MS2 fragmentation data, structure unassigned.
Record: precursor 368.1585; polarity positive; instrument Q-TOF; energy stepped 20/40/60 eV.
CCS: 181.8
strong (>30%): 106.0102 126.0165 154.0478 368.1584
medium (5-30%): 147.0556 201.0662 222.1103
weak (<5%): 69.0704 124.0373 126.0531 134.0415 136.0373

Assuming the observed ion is [M+H]+, M is 368.1585 - 1.0073 = 367.1512 Da.
Mass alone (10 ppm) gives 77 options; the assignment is C18H20F3N3O2, error +1.3 ppm, RDBE 9.
Interpreting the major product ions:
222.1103 C10H15F3NO+, loss of C8H6N2O
154.0478 C5H7F3NO+, loss of C13H14N2O
147.0556 C8H7N2O+, loss of C10H14F3NO
126.0165 C3H3F3NO+, loss of C15H18N2O
106.0102 C3H2F2NO+, loss of C15H19FN2O
Fragment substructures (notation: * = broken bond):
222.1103 *CCC(=O)N(CC1CCC1)CC(F)(F)F
147.0556 *n1cnc2ccccc2c1=O
126.0165 *C(=O)N(*)CC(F)(F)F
Best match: N-(cyclobutylmethyl)-3-(4-oxo-3,4-dihydroquinazolin-3-yl)-N-(2,2,2-trifluoroethyl)propanamide (C18H20F3N3O2), SMILES O=C(CCn1cnc2ccccc2c1=O)N(CC1CCC1)CC(F)(F)F
